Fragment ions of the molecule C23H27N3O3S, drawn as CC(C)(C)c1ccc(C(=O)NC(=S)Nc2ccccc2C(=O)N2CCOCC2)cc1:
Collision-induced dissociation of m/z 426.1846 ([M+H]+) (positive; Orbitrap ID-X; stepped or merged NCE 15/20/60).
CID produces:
m/z (Th)	INTENSITY	Ion
88.0754	2	C4H10NO+
91.0541	2
105.0697	3
146.0724	5	C10H10O+
161.0959	100	C11H13O+
339.1155	65	C19H19N2O2S+
